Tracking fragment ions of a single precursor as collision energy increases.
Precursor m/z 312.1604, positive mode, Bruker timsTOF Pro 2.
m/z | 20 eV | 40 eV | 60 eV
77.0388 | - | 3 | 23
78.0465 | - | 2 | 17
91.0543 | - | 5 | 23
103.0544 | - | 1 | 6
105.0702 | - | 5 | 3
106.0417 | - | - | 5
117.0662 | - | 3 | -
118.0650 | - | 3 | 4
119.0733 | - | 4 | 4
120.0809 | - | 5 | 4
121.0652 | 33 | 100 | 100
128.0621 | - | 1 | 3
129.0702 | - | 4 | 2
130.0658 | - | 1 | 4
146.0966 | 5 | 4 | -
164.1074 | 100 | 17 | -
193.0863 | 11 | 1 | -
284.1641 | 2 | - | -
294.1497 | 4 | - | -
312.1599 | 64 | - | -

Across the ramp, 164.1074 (C10H14NO+) is the base peak at the low end and 121.0652 (C8H9O+) at the high end.
Adduct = [M+H]+
Formula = C19H21NO3
Smiles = COc1ccc(CC(=O)N2CCOC(c3ccccc3)C2)cc1
